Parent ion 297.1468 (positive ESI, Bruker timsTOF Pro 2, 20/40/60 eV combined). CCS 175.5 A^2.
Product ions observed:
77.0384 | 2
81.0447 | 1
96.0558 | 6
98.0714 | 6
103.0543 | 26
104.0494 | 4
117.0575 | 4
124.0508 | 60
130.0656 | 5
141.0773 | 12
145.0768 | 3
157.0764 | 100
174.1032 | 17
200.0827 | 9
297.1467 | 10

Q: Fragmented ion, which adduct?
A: [M+H]+
Q: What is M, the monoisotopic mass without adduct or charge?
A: 296.1386
Q: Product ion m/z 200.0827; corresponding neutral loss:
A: C4H7N3
Q: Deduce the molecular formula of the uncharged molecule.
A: C15H16N6O
Q: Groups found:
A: urea; benzene ring; imidazole; pyrazole
Q: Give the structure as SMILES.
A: Cn1ccc(NC(=O)NCc2ncc(-c3ccccc3)[nH]2)n1
